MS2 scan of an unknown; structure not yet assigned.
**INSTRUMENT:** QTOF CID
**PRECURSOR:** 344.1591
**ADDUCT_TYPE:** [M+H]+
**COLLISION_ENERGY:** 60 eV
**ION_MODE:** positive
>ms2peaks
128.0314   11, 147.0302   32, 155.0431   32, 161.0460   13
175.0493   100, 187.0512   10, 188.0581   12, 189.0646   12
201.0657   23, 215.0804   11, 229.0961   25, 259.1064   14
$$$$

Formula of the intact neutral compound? C16H20F3N3O2
Molecular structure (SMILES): C1CN(c2ccnc(C(F)(F)F)c2)CCC1C1OCCC1C(N)=O
